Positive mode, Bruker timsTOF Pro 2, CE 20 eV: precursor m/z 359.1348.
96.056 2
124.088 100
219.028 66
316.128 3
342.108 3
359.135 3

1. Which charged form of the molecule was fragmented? [M+H]+
2. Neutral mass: 358.1264
3. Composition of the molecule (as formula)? C18H19FN4OS
4. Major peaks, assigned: 219.028 C12H8FOS+
5. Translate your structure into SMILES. CCn1nc(C)c(CNC(=O)c2cc(-c3ccc(F)cc3)c(C)s2)n1
6. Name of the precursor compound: N-[(2-ethyl-5-methyl-2H-1,2,3-triazol-4-yl)methyl]-4-(4-fluorophenyl)-5-methylthiophene-2-carboxamide
